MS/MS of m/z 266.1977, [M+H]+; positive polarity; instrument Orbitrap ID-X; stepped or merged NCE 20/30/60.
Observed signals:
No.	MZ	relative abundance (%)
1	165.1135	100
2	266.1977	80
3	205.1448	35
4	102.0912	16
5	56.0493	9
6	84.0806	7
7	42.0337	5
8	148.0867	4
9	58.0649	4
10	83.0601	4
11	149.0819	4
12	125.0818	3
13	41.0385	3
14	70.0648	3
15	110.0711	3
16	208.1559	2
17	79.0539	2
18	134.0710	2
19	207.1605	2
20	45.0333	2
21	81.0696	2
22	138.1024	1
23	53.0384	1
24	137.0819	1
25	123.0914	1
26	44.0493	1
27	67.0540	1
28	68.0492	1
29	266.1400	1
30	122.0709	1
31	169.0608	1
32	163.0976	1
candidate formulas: C13H23N5O (+0.6 ppm), C10H24FN5O2 (-3.7 ppm)
formula: C13H23N5O
fragments: 205.1448 C11H17N4+; 165.1135 C8H13N4+; 102.0912 C5H12NO+
smiles: Cc1nnc(N2CC(C)N(CCO)C(C)C2)nc1C
